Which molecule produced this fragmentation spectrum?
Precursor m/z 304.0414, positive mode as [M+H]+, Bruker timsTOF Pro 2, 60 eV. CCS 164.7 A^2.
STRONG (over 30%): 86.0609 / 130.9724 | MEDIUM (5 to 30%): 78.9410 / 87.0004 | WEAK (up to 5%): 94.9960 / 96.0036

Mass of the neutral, [M+H]+ basis: 304.0414 - 1.0073 = 303.0341 Da
How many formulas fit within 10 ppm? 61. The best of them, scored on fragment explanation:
C8H15FNO6PS -0.2 ppm, 100%
C9H15ClFNO5S -0.7 ppm, 100%
C12H14ClNO4S +3.0 ppm, 100%
C11H14NO5PS +3.6 ppm, 100%
C10H16ClF2NOS2 +3.7 ppm, 100%
Fragments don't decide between C12H14ClNO4S and C11H14NO5PS here. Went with C12H14ClNO4S (+3.0 ppm, RDBE 6).
Peak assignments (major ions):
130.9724 C5H4ClS+, loss of C7H11NO4
96.0036 C5H4S+, loss of C7H11ClNO4
94.9960 C5H3S+, loss of C7H12ClNO4
86.0609 C4H8NO+, loss of C8H7ClO3S
Here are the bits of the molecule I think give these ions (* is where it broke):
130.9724 *Cc1ccc(Cl)s1
96.0036 *Cc1ccc(*)s1
94.9960 *Cc1ccc(*)s1
86.0609 *C1COCCN1*
The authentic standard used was 4-[3-(5-chlorothiophen-2-yl)propanoyl]morpholine-3-carboxylic acid, C12H14ClNO4S, SMILES O=C(O)C1COCCN1C(=O)CCc1ccc(Cl)s1.
